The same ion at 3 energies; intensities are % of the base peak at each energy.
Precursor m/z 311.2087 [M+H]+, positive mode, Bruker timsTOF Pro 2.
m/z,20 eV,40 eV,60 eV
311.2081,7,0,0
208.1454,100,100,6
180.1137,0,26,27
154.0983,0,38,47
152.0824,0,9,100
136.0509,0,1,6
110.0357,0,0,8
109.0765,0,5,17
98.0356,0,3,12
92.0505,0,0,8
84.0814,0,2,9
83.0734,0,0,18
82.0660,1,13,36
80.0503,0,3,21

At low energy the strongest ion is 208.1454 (C11H18N3O+), but at high energy 152.0824 (C7H10N3O+) outgrows it.
1. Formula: C15H26N4O3
2. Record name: ethyl N-[1-(5-tert-butyl-1,2,4-oxadiazol-3-yl)piperidin-4-yl]-N-methylcarbamate
3. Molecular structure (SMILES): CCOC(=O)N(C)C1CCN(c2noc(C(C)(C)C)n2)CC1
